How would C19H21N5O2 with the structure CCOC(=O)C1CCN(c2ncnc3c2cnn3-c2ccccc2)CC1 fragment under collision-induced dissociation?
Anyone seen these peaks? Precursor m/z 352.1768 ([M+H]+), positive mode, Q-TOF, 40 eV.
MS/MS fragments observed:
324.146 999 C17H18N5O2+
224.094 272 C12H10N5+
352.177 217 C19H22N5O2+
278.140 195 C16H16N5+
306.135 69 C17H16N5O+
250.110 64 C14H12N5+
197.082 23 C11H9N4+
